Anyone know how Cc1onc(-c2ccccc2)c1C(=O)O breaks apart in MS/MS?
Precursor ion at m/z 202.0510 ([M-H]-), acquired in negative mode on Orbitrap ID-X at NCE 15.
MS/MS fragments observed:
82.029 28
116.050 8
131.050 2
158.060 100
202.050 6
